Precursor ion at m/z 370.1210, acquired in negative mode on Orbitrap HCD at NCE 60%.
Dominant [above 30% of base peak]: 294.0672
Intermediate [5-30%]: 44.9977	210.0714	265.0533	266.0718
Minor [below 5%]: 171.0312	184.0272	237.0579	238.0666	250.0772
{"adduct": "[M+HCOO]-", "candidate_formulas": "C18H16FN3O2 (+0.4 ppm), C10H20FN5O4S (+2.4 ppm), C12H22Cl2FN5 (-2.6 ppm), C13H17ClFN7 (+3.1 ppm), C21H15N3O (+4.0 ppm); 23 CHNOPSFCl formulas within 5 ppm", "formula": "C18H16FN3O2", "class": "Anisoles", "smiles": "COc1cc2c(cc1OC)-c1[nH]nc(Nc3cccc(F)c3)c1C2"}
